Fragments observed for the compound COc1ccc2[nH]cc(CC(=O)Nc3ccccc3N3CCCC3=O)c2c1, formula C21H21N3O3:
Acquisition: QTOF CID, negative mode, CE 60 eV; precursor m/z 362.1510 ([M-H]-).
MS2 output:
big peaks (> 30 %): 144.0457 [C9H6NO-]. mid-size peaks (5–30 %): 117.0345 [C8H5O-], 117.0461 [C7H5N2-], 118.0423, 131.0618 [C8H7N2-], 155.0609 [C10H7N2-], 157.0768 [C10H9N2-].
CCS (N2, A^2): 182.8
